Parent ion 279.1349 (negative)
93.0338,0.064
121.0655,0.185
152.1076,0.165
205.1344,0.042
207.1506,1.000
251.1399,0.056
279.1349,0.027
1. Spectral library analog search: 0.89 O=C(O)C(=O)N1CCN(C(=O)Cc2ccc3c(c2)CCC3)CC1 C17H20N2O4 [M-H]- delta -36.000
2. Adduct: [M-H]-
3. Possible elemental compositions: C14H20N2O4 (-0.5 ppm), C13H23F2O2P (+6.4 ppm), C13H25ClO4 (-7.0 ppm), C12H19F3N2O2 (+8.3 ppm), C17H22ClF (+9.9 ppm); 19 CHNOPSFCl formulas within 10 ppm
4. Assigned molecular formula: C14H20N2O4
5. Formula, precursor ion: C14H19N2O4-
6. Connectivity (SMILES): O=C(O)C(=O)N1CCN(C(=O)CC2=CCCCC2)CC1
7. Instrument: Bruker timsTOF Pro 2
8. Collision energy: 20/40/60 eV combined
9. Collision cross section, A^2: 188.0
